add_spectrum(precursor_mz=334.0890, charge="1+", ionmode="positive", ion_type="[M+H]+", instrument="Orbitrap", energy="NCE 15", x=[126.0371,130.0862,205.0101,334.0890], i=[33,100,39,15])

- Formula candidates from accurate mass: C12H19N3O4S2 (+0.1 ppm), C10H21FNO6PS (+1.8 ppm), C14H14F3NO5 (-2.1 ppm), C15H18F3NS2 (-4.7 ppm); 35 CHNOPSFCl formulas within 5 ppm
- Based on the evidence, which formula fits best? C12H19N3O4S2
- Give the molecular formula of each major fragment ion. 205.0101 C6H9N2O2S2+, 130.0862 C6H12NO2+, 126.0371 C6H8NS+
- Please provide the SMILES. Cc1csc(C(C)NS(=O)(=O)N2CCCC(C(=O)O)C2)n1
